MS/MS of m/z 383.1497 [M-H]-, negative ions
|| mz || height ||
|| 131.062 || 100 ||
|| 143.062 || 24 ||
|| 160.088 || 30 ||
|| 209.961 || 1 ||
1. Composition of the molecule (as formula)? C23H20N4O2
2. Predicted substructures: amide; benzene ring; imidazole
3. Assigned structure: O=C(NCCc1nc2ccccc2[nH]1)c1ccc(NC(=O)c2ccccc2)cc1
4. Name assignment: 4-benzamido-N-[2-(1H-1,3-benzodiazol-2-yl)ethyl]benzamide
5. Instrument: Bruker timsTOF Pro 2
6. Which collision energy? 60 eV
7. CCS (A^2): 228.1
